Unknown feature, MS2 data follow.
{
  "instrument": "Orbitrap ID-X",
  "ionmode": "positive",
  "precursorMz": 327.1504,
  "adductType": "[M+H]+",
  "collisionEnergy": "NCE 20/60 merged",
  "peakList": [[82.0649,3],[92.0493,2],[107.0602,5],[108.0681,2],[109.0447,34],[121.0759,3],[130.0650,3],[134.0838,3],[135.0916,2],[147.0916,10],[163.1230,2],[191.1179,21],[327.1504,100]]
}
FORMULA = C19H19FN2O2
NAME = 2-(4-fluorophenyl)-N-[4-(2-oxopiperidin-1-yl)phenyl]acetamide
SMILES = O=C(Cc1ccc(F)cc1)Nc1ccc(N2CCCCC2=O)cc1
